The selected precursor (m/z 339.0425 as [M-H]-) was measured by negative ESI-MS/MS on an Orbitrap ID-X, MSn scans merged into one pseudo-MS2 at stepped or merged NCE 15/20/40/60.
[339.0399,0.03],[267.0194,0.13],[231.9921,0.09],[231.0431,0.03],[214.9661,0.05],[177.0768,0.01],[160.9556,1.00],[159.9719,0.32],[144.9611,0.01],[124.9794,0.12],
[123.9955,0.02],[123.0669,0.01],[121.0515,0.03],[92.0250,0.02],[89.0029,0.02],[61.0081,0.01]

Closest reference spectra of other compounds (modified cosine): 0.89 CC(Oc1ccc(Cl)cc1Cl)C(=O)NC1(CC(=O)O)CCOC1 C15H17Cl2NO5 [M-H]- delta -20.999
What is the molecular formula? C14H14Cl2N4O2
Major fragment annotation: 214.9661 C9H5Cl2O2-, 124.9794 C6H2ClO-, 121.0515 C5H5N4-
double_bond_equivalents: 9
Canonical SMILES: CC(Oc1cc(Cl)ccc1Cl)C(=O)NN=Cc1ccnn1C
